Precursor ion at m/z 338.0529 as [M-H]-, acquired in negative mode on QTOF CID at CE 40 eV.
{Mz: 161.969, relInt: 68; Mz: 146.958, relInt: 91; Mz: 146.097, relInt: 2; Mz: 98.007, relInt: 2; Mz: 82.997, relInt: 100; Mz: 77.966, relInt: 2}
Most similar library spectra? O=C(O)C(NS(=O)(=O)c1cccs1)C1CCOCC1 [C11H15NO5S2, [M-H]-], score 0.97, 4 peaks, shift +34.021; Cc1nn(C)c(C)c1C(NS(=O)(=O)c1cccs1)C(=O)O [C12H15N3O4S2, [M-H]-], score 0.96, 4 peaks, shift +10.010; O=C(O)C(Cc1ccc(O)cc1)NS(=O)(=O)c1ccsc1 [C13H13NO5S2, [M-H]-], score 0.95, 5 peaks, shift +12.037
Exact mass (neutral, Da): 339.0599
Possible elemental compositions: C15H17NO4S2 (+0.8 ppm), C8H6F5N9O (-4.0 ppm), C11H13N7O2S2 (+8.7 ppm), C11H15ClFN3O6 (-9.3 ppm); 94 CHNOPSFCl formulas within 10 ppm
Elemental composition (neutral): C15H17NO4S2
How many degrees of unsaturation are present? 8
Please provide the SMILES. c1(C)cc(C)cc(CC(NS(=O)(=O)c2ccsc2)C(=O)O)c1
